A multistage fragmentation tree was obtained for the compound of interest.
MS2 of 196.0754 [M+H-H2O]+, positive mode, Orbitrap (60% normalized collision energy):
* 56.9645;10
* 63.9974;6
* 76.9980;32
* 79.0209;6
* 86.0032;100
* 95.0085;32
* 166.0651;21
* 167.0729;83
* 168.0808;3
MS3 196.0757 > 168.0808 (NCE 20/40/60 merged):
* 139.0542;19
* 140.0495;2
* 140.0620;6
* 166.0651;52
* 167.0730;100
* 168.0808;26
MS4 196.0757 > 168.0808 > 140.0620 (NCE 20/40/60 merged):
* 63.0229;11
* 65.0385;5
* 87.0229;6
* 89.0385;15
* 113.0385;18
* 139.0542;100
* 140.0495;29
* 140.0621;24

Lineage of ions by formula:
C13H10NO+ -(CO)-> C12H10N+ -(CH2N)-> C11H8+
Formula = C13H11NO2
Smiles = OC(=O)C1(c2nccc3ccccc23)CC1
